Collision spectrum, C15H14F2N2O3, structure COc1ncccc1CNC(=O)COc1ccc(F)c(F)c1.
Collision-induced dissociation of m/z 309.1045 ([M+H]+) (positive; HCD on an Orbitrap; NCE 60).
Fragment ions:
strong (>30%): 110.0598 [C6H8NO+] 123.0551 [C6H7N2O+]
medium (5-30%): 92.0492 [C6H6N+] 93.0570 [C6H7N+] 94.0648 [C6H8N+] 105.0570 [C7H7N+] 108.0441 [C6H6NO+] 120.0442 [C7H6NO+] 122.0599 [C7H8NO+] 123.0674 [C7H9NO+] 149.0709 [C8H9N2O+] 151.0866 [C8H11N2O+]
